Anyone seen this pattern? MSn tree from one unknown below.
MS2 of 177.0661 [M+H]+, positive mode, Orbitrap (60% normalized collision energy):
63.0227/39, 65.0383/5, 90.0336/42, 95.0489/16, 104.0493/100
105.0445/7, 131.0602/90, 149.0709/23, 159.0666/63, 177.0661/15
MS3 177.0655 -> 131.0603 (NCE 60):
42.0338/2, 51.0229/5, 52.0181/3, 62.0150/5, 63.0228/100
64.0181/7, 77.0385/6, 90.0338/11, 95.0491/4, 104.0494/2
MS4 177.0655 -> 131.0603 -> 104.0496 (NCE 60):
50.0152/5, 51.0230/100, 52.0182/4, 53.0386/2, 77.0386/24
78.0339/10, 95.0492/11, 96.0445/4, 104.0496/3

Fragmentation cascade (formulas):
C9H9N2O2+ -(CH2O2)-> C8H7N2+ -(CHN)-> C7H6N+
Formula	C9H8N2O2
Smiles	Cc1nc2c(C(=O)O)cccc2[nH]1
